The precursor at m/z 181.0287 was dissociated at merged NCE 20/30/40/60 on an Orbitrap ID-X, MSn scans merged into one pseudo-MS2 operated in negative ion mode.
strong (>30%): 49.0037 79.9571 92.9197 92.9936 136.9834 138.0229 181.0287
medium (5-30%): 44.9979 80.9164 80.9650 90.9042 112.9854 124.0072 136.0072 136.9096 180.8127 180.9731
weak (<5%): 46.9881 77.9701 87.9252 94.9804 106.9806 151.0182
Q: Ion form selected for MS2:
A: [M-H]-
Q: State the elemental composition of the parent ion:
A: C4H9N2O4S-
Q: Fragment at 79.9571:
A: O3S-
Q: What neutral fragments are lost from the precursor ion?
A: CHNO (isocyanic acid) to 138.0229
Q: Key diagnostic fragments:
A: 124.0072 = taurine; 79.9571 = SO3 radical anion
Q: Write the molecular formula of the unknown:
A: C4H10N2O4S
Q: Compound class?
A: Organic sulfonic acids and derivatives / Organosulfonic acids and derivatives
Q: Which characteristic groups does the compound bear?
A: amide, secondary amine, sulfonic acid
Q: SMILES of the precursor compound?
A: O=C(N)CNCCS(=O)(=O)O
